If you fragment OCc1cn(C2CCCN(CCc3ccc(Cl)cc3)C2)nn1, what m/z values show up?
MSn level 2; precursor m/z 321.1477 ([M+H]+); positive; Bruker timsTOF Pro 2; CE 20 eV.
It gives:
Mass = 222.105 321.148 139.031 98.097 208.089 293.142 220.089 237.116
Rel. Int. = 1.00 0.29 0.17 0.06 0.05 0.03 0.02 0.02
Collision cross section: 173.6
